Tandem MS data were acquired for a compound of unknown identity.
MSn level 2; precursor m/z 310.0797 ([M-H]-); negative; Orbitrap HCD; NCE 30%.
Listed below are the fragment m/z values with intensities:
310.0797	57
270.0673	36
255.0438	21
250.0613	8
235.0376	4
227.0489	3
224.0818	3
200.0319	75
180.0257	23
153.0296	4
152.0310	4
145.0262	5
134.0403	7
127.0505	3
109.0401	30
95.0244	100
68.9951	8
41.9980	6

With [M-H]- as the ion type, we get M = 310.0797 + 1.0073 = 311.0870.
Mass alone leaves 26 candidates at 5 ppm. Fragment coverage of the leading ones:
C11H13N5O6 +1.3 ppm, 72%
C14H12F3N3O2 -3.8 ppm, 79%
C9H18N3O7P -4.1 ppm, 76%
C10H18ClN3O6 -4.6 ppm, 73%
The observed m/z 68.9951 matches CF3-, which is contained in C14H12F3N3O2 and absent from C9H18N3O7P.
Fragment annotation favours C14H12F3N3O2, with a -3.8 ppm error and RDBE of 9.
Explained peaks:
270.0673 C14H9FN3O2-, loss of F2H2
255.0438 C13H6FN3O2-, loss of CH5F2
250.0613 C14H8N3O2-, loss of F3H3
145.0262 C7H4F3-, loss of C7H7N3O2
134.0403 C8H5FN-, loss of C6H6F2N2O2
109.0401 C5H5N2O-, loss of C9H6F3NO
95.0244 C4H3N2O-, loss of C10H8F3NO
68.9951 CF3-, loss of C13H11N3O2
41.9980 CNO-, loss of C13H11F3N2O; cyanate
Pieces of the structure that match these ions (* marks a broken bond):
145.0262 *c1ccccc1C(F)(F)F
109.0401 *c1cnc(OC)nc1
95.0244 *Oc1ncc(*)cn1
68.9951 *C(F)(F)F
The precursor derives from 2-METHOXY-N-{[2-(TRIFLUOROMETHYL)PHENYL]METHYL}PYRIMIDINE-5-CARBOXAMIDE (C14H12F3N3O2), SMILES c1ccc(C(F)(F)F)c(CNC(=O)c2cnc(OC)nc2)c1.
